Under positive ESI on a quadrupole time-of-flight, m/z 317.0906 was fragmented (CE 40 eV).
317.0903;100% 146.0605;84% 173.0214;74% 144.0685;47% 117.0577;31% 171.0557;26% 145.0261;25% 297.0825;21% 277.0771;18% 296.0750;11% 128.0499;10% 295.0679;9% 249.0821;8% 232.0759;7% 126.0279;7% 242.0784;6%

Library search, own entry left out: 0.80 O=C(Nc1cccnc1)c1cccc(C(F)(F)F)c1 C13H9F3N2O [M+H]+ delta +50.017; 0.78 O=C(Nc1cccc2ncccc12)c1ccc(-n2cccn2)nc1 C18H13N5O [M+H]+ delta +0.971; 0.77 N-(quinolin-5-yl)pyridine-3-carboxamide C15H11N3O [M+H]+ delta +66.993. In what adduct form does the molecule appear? [M+H]+. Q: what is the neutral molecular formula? C17H11F3N2O. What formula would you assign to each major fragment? 297.0825 C17H11F2N2O+; 173.0214 C8H4F3O+; 171.0557 C10H7N2O+; 145.0261 C7H4F3+; 144.0685 C9H8N2+. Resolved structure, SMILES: O=C(Nc1cnc2ccccc2c1)c1cccc(C(F)(F)F)c1.
